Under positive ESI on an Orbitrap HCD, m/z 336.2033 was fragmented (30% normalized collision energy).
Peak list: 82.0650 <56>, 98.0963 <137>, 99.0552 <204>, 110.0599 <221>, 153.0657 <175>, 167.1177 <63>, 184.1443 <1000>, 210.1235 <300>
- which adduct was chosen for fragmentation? [M+H]+
- Best-fit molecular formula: C16H25N5O3
- Enter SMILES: CCc1nc(CNC(=O)N2CCC(CN3CCNC3=O)CC2)co1
